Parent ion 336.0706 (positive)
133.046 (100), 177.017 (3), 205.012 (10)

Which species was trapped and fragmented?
[M+H]+
Possible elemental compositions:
C15H12F2N3O2P (-0.6 ppm), C10H22ClNO5S2 (+1.6 ppm), C16H14FNO4S (+1.7 ppm), C12H13N7OS2 (+3.1 ppm), C15H17Cl2F2NO (-6.6 ppm); 89 CHNOPSFCl formulas within 10 ppm
Molecular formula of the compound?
C16H14FNO4S
What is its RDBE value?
10
Detected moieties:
carboxylic acid; amide; benzene ring; morpholine; thiophene; aryl fluoride
Common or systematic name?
4-[5-(4-fluorophenyl)thiophene-2-carbonyl]morpholine-3-carboxylic acid
Proposed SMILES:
O=C(O)C1COCCN1C(=O)c1ccc(-c2ccc(F)cc2)s1
Instrument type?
Bruker timsTOF Pro 2
Collision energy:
60 eV
Collision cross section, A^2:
175.9
